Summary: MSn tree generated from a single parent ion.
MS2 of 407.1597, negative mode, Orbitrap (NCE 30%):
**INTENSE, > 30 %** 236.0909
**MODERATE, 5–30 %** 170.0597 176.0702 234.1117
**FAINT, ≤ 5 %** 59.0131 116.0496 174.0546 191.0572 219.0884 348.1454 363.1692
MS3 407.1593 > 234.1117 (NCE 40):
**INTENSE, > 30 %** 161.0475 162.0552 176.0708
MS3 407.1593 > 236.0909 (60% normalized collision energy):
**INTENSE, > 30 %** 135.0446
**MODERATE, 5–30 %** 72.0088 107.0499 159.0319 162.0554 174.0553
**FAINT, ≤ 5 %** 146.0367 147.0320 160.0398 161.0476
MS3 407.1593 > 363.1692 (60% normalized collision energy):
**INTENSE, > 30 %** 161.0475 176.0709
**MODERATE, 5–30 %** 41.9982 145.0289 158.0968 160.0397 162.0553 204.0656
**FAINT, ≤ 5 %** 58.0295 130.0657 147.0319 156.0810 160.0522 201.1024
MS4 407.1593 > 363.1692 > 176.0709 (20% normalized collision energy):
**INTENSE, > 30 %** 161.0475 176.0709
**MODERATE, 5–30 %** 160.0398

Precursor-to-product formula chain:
C23H23N2O5- -(C10H7NO2)-> C13H16NO3-
C23H23N2O5- -(CO2)-> C22H23N2O3- -(C12H13NO)-> C10H10NO2-
Q: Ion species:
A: [M-H]-
Q: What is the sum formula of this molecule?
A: C23H24N2O5
Q: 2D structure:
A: c12ccccc1c(CCC(=O)N1Cc3cc(OC)c(OC)cc3CC1C(=O)O)c[nH]2
